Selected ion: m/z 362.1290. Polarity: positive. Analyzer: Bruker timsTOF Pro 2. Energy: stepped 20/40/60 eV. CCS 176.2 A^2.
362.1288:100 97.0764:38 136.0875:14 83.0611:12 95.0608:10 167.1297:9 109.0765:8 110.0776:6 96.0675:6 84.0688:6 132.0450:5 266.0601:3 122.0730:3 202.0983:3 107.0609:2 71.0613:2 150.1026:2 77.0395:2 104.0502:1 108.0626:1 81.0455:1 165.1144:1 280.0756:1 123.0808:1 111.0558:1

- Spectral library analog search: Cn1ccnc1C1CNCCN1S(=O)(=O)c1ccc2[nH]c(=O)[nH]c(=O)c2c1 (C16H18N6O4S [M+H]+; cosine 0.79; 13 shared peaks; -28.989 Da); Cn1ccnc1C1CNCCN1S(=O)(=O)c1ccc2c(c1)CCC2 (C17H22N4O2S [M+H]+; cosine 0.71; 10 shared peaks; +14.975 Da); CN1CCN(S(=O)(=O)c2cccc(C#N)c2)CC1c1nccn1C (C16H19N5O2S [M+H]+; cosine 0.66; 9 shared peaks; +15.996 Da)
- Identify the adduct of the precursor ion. [M+H]+
- Which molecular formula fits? C16H19N5O3S
- Identify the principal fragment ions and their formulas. 167.1297 C8H15N4+, 136.0875 C7H10N3+, 109.0765 C6H9N2+, 97.0764 C5H9N2+, 96.0675 C5H8N2+, 95.0608 C5H7N2+, 84.0688 C4H8N2+, 83.0611 C4H7N2+
- Give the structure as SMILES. Cn1ccnc1C1CNCCN1S(=O)(=O)Cc1noc2ccccc12
